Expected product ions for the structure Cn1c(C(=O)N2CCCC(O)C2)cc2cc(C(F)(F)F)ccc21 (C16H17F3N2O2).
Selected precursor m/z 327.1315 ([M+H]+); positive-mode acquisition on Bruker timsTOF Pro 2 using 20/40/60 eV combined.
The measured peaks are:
84.0810 209
110.0604 30
128.0714 301
137.0202 23
157.0269 720
198.0531 103
226.0477 999
309.1215 24
327.1314 314
CCS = 173.7
